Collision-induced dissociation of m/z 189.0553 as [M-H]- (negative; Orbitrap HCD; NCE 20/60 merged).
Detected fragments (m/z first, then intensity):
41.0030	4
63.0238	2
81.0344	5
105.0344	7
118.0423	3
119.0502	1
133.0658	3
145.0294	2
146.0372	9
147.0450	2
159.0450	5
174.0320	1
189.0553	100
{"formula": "C11H10O3", "groups": "phenol, benzene ring", "smiles": "c1(=O)oc(C)cc2c(C)cc(O)cc12"}
